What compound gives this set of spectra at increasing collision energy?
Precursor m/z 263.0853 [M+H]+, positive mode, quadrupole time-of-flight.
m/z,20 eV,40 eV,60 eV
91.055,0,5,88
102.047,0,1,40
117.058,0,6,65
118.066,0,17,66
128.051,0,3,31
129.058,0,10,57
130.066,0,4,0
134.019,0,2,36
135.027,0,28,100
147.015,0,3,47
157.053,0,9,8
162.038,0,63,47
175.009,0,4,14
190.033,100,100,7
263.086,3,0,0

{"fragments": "190.033 C10H8NOS+; 175.009 C9H5NOS+; 162.038 C9H8NS+; 147.015 C8H5NS+", "formula": "C13H14N2O2S", "name": "1-[4-(5-methylthiophen-2-yl)-1H-pyrrole-3-carbonyl]azetidin-3-ol", "smiles": "Cc1ccc(-c2c[nH]cc2C(=O)N2CC(O)C2)s1"}
